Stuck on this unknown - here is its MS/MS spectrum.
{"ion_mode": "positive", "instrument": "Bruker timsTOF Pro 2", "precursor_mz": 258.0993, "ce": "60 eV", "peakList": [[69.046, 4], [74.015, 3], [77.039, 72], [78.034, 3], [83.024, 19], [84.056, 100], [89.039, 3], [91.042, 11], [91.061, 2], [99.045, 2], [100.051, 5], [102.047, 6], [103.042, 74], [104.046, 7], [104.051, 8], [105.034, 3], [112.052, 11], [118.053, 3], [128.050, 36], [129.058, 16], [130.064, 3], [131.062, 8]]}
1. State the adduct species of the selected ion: [M+H]+
2. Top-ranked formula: C12H11N5O2
3. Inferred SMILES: Cn1cnc(=O)n1Cc1nc(-c2ccccc2)no1
